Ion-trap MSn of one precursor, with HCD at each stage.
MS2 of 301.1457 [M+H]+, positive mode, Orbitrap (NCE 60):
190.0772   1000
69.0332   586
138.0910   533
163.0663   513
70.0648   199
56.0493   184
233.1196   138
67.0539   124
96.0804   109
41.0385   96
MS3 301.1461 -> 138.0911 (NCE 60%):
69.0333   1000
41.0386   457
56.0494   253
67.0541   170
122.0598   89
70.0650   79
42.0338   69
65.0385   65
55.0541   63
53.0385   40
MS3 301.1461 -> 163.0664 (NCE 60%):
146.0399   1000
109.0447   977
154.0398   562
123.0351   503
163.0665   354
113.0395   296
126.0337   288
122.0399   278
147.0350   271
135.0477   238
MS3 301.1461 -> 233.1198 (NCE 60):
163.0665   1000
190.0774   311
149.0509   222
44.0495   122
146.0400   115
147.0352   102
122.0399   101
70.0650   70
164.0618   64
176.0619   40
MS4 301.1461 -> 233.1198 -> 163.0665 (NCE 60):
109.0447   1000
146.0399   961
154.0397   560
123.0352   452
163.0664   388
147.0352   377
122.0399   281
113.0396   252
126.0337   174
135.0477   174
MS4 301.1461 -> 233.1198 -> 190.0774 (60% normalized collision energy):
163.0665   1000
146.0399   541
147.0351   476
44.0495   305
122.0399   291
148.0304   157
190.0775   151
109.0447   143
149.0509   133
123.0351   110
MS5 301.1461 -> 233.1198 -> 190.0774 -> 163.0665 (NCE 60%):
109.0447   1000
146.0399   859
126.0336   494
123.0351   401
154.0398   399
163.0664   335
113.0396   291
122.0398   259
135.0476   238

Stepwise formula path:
C16H18FN4O+ -(C8H6FN3)-> C8H12NO+
C16H18FN4O+ -(C4H4O)-> C12H14FN4+ -(C2H5N)-> C10H9FN3+ -(CHN)-> C9H8FN2+
- Composition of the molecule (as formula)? C16H17FN4O
- Assigned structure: O=C(C1CC1)N1CCN(c2ncnc3ccc(F)cc23)CC1
